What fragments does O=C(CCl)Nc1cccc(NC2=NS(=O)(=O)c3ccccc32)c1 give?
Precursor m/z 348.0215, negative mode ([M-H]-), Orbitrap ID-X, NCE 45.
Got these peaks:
strong (30-100%) at m/z 41.9983 [CNO-] / 248.0822 [C15H10N3O-] / 276.0228 / 282.0334 [C14H8N3O2S-] / 284.0490 [C14H10N3O2S-] / 312.0437 [C15H10N3O3S-].
medium (5-30%) at m/z 61.9705 [NOS-] / 77.9654 / 102.0349 [C7H4N-] / 116.0380 [C7H4N2-] / 145.0407 [C8H5N2O-] / 165.9967 [C7H4NO2S-] / 172.0515 [C9H6N3O-] / 181.0076 [C7H5N2O2S-] / 218.0719 [C14H8N3-] / 220.0875 [C14H10N3-] / 233.0712 [C15H9N2O-] / 247.0744 [C15H9N3O-] / 272.0493 [C13H10N3O2S-] / 348.0199 [C15H11ClN3O3S-].
